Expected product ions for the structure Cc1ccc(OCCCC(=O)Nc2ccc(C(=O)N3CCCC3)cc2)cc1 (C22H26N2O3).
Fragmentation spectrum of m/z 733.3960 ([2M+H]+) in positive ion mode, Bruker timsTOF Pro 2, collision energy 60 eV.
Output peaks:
DOMINANT (>30%):
191.1186 [C11H15N2O+] 259.1447 [C15H19N2O2+] 367.2014 [C22H27N2O3+]
INTERMEDIATE (5-30%):
120.0449 [C7H6NO+] 217.0973 [C12H13N2O2+] 296.1295 [C18H18NO3+]
MINOR (<5%):
98.0607 [C5H8NO+] 159.0816 [C11H11O+] 177.0913 [C11H13O2+] 188.0713 [C11H10NO2+]
